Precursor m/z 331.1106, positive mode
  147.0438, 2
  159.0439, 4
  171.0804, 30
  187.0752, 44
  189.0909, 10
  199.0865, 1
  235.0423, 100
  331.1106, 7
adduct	[M+H]+
formula	C17H18N2O3S
groups	benzene ring, imidazole
smiles	C(C)Oc1ccc(S(=O)(=O)n2ccnc2CC)c2ccccc12
instrument	Orbitrap ID-X
collision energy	20% (normalized)
